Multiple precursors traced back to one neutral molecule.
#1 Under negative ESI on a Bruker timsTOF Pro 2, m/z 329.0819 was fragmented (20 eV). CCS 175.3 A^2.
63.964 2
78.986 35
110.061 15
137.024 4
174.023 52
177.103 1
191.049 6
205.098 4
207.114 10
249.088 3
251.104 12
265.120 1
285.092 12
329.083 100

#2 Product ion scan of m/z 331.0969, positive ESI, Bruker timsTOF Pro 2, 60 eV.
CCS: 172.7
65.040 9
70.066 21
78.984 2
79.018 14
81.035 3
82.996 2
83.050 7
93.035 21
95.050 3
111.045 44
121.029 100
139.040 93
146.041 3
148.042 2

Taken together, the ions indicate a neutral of 330.0892 from 329.0819 as [M-H]-; 330.0896 from 331.0969 as [M+H]+.
Question: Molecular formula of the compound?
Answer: C13H18N2O6S
Question: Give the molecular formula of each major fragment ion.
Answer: from the [M+H]+ precursor, 139.040 C7H7O3+; 121.029 C7H5O2+; 111.045 C6H7O2+; 93.035 C6H5O+; 70.066 C4H8N+
Question: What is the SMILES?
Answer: Cc1oc(CNC(=O)C2CCCN2S(C)(=O)=O)cc1C(=O)O
